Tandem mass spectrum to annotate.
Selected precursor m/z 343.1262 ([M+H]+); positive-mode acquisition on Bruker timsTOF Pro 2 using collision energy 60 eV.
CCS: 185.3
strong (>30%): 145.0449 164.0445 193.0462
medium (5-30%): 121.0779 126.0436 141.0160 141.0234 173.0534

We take [M+H]+, so the intact neutral weighs 343.1262 - 1.0073 = 342.1189 Da.
77 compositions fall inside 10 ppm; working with C19H16F2N2O2 (+2.7 ppm; RDBE 12).
Can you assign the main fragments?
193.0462 C11H7F2O+, loss of C8H10N2O
164.0445 C10H6F2+, loss of C9H11N2O2
145.0449 C10H6F+, loss of C9H11FN2O2
Note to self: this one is CC(=O)Nc1ccc(NCc2ccc(-c3c(F)cccc3F)o2)cc1, C19H16F2N2O2.
